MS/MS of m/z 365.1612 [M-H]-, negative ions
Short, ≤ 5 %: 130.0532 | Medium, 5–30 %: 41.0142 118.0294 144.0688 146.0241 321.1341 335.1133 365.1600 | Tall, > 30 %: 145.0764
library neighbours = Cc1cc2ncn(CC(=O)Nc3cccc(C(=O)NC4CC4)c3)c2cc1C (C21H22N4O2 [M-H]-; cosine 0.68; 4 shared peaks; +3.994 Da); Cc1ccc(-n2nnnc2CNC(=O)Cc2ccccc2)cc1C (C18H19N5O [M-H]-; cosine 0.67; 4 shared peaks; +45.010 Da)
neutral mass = 366.1692
candidate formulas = C17H26ClF3N2O (-0.3 ppm), C15H31ClN4S2 (+1.7 ppm), C20H22N4O3 (-2.0 ppm), C14H27ClN4O5 (+4.0 ppm), C14H28Cl2N6O (-4.6 ppm); 33 CHNOPSFCl formulas within 5 ppm
formula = C20H22N4O3
smiles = COc1ccc(Cc2n[nH]c(Nc3cc(C)cc(C)c3)nc2=O)cc1OC
instrument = Orbitrap ID-X, MSn scans merged into one pseudo-MS2
collision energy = merged NCE 20/40/45/60
